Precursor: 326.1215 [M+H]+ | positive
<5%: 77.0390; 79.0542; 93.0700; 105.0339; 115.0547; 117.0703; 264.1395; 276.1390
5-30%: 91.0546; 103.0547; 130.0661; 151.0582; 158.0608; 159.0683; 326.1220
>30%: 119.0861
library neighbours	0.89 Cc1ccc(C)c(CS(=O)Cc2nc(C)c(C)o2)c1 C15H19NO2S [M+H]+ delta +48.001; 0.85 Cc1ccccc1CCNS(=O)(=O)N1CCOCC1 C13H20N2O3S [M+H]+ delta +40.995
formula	C19H19NO2S
fragments	159.0683 C10H9NO+, 158.0608 C10H8NO+, 151.0582 C9H11S+, 130.0661 C9H8N+, 119.0861 C9H11+, 103.0547 C8H7+, 91.0546 C7H7+, 77.0390 C6H5+
diagnostic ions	91.0546 = benzyl/tropylium, 77.0390 = phenyl
smiles	Cc1cc(C)cc(CS(=O)Cc2coc(-c3ccccc3)n2)c1
instrument	Bruker timsTOF Pro 2
collision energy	stepped 20/40/60 eV
ccs	168.8
